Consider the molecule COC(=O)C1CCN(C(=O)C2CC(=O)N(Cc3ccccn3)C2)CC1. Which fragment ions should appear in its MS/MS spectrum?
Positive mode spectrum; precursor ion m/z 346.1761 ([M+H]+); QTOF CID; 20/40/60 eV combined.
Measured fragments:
strong (>30%): 92.050 121.077 346.177
medium (5-30%): 93.058 238.108
weak (<5%): 144.103 203.082 226.108
Ion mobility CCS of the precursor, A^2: 184.3
